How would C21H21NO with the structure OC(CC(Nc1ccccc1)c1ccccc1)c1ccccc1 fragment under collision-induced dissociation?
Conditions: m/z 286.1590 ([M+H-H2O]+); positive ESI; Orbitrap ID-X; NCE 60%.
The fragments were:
low (<5%): [117.057]
mid (5-30%): [91.054	104.049	115.054	155.085	166.078	180.081	181.089]
high (>30%): [165.070	167.073	182.097]
